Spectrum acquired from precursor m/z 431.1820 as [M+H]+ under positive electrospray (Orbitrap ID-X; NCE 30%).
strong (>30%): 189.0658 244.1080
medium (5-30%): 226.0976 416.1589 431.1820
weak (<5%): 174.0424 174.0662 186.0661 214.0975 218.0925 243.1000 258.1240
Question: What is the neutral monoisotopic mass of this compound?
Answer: 430.1753
Question: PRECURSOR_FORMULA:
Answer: C23H23N6O3+
Question: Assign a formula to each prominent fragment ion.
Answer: 416.1589 C22H20N6O3+; 244.1080 C13H14N3O2+; 226.0976 C13H12N3O+; 218.0925 C11H12N3O2+; 189.0658 C10H9N2O2+
Question: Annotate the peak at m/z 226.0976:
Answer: C13H12N3O+
Question: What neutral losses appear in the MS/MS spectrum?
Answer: CH3 (a methyl radical) to 416.1589
Question: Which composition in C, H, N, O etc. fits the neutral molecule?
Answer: C23H22N6O3
Question: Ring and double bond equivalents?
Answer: 16
Question: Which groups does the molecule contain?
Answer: amide; methoxy; benzene ring; pyridine; pyrazole
Question: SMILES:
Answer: COc1c2ccc(C(=O)N3CC(Cn4nc(-c5cccnc5)ccc4=O)C3)cc2nn1C
